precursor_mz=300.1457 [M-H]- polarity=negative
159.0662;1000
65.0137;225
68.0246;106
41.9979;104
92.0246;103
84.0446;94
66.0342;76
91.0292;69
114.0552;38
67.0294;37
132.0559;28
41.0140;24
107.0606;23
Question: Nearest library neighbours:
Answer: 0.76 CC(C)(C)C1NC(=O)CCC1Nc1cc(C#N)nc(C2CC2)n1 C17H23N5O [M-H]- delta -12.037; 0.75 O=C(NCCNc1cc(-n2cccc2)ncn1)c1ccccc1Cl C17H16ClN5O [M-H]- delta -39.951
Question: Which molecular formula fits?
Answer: C15H19N5O2
Question: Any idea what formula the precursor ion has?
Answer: C15H18N5O2-
Question: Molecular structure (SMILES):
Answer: O=C(NCCNc1cc(-n2cccc2)ncn1)C1CCCO1
Question: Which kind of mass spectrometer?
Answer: Orbitrap ID-X
Question: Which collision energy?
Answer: NCE 60
